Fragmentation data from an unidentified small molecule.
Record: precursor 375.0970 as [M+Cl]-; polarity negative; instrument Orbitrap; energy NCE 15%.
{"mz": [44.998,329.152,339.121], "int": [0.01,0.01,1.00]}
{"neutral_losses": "ClH (hydrogen chloride) to 339.121", "formula": "C16H16N6O3", "groups": "amide; methoxy; benzene ring; pyrazole", "smiles": "N(C(=O)c1cc(-c2cccc(OC)c2)n[nH]1)c1cnn(CC(N)=O)c1"}
